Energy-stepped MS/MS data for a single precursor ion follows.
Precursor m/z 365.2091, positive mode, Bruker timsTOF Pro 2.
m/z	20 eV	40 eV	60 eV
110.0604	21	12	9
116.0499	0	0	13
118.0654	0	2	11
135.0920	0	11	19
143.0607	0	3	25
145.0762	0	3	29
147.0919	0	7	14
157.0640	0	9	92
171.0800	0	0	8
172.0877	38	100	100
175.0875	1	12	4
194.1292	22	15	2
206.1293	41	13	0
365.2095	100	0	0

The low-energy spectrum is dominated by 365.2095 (C20H25N6O+), the high-energy spectrum by 172.0877 (C10H10N3+).
ADDUCT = [M+H]+
FRAGMENTS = 206.1293 C11H16N3O+; 194.1292 C10H16N3O+; 175.0875 C10H11N2O+; 172.0877 C10H10N3+; 147.0919 C9H11N2+; 145.0762 C9H9N2+; 143.0607 C9H7N2+; 135.0920 C8H11N2+
FORMULA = C20H24N6O
SMILES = Cc1cccc2c(NCC3CC(=O)N(C)C3c3cnn(C)c3C)ncnc12
NAME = (4S,5R)-5-(1,5-dimethyl-1H-pyrazol-4-yl)-1-methyl-4-{[(8-methylquinazolin-4-yl)amino]methyl}pyrrolidin-2-one
